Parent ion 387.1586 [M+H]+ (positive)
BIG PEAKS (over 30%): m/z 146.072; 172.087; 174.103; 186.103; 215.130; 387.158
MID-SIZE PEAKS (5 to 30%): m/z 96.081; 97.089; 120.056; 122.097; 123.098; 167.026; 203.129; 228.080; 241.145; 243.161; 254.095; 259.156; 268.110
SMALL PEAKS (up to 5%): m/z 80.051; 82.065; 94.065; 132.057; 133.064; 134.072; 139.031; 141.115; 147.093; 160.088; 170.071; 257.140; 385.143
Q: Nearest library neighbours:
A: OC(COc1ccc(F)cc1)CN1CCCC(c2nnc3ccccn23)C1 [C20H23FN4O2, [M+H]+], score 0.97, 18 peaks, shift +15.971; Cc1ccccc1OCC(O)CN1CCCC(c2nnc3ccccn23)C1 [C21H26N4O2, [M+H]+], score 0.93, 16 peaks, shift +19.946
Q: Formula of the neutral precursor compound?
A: C20H23ClN4O2
Q: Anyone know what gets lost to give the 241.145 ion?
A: C6H7ClO2
Q: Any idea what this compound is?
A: 1-(4-chlorophenoxy)-3-(3-{[1,2,4]triazolo[4,3-a]pyridin-3-yl}piperidin-1-yl)propan-2-ol
Q: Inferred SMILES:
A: c1(Cl)ccc(OCC(O)CN2CCCC(c3nnc4ccccn34)C2)cc1
Q: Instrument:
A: Bruker timsTOF Pro 2
Q: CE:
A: 40 eV
Q: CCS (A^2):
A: 192.5
